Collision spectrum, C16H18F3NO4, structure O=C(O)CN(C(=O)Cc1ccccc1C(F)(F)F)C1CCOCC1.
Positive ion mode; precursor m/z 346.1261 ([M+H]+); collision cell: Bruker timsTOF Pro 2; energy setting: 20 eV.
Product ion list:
picco 76.0402 int. 3 = C2H6NO2+; picco 85.0658 int. 4 = C5H9O+; picco 88.0401 int. 7 = C3H6NO2+; picco 114.0918 int. 8 = C6H12NO+; picco 159.0420 int. 35 = C8H6F3+; picco 160.0976 int. 100 = C7H14NO3+; picco 222.0569 int. 3; picco 242.0628 int. 19 = C11H10F2NO3+; picco 262.0690 int. 10 = C11H11F3NO3+; picco 326.1202 int. 4 = C16H18F2NO4+; picco 346.1267 int. 8 = C16H19F3NO4+
